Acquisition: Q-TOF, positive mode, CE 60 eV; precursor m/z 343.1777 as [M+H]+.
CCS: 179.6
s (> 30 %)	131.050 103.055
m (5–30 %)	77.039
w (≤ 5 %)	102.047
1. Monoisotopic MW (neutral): 342.1692
2. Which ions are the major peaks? 131.050 C9H7O+; 103.055 C8H7+; 77.039 C6H5+
3. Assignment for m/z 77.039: C6H5+
4. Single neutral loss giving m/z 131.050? C9H16N4O2
5. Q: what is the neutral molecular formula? C18H22N4O3
6. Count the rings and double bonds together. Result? 10
7. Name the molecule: 3-[(2S,4S)-1-[(1-benzofuran-3-yl)methyl]-4-methoxypyrrolidin-2-yl]-4-ethyl-4,5-dihydro-1H-1,2,4-triazol-5-one
8. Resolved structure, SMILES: CCn1c(C2CC(OC)CN2Cc2coc3ccccc23)n[nH]c1=O
